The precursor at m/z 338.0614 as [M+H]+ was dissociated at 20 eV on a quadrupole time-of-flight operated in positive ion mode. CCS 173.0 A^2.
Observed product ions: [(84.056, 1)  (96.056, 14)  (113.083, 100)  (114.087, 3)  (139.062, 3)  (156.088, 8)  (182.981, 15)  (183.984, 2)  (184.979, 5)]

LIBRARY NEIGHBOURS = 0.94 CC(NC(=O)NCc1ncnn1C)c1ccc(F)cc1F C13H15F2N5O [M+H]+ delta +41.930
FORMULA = C13H16BrN5O
FRAGMENTS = 182.981 C8H8Br+; 156.088 C5H10N5O+; 113.083 C4H9N4+; 96.056 C4H6N3+
NAME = 1-[1-(4-bromophenyl)ethyl]-3-[(3-methyl-1H-1,2,4-triazol-5-yl)methyl]urea
SMILES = Cc1nc(CNC(=O)NC(C)c2ccc(Br)cc2)n[nH]1
